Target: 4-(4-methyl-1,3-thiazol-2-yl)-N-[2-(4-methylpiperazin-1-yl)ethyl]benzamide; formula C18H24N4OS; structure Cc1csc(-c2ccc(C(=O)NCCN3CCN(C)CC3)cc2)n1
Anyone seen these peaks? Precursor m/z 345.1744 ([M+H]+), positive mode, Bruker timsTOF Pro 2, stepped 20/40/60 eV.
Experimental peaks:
(101.108 7) C5H13N2+
(147.027 5)
(174.038 63) C10H8NS+
(202.033 76) C11H8NOS+
(204.030 5)
(245.075 100) C13H13N2OS+
(247.072 7)
(345.175 68) C18H25N4OS+
CCS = 191.6
